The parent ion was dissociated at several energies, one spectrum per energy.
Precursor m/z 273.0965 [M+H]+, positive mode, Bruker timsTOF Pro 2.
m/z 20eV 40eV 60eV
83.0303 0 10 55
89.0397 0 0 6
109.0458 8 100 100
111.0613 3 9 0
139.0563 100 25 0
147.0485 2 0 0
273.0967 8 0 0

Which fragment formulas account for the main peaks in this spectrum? 139.0563 C8H8FO+
What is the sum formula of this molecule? C11H11F3N4O
What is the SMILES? COc1ccc(F)cc1CNc1nnc(C(F)F)[nH]1
